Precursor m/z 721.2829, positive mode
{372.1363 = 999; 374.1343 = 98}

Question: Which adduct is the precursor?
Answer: [2M+Na]+
Question: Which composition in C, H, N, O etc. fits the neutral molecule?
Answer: C17H23N3O3S
Question: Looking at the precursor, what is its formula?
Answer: C34H46N6NaO6S2+
Question: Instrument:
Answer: Bruker timsTOF Pro 2
Question: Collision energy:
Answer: 20 eV
Question: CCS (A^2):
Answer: 262.1
